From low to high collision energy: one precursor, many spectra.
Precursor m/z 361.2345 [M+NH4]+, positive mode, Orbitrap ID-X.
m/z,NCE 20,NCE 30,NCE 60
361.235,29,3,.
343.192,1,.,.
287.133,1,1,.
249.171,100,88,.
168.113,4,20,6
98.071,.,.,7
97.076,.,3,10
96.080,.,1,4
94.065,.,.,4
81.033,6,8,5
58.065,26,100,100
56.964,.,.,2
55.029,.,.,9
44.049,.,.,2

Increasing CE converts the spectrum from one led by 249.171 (C13H21N4O+) to one led by 58.065 (C3H8N+).
Molecular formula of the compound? C18H25N5O2
Give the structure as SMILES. CC(C)(C)OC(=O)N1CCCN(c2cc(-c3ccncc3)[nH]n2)CC1
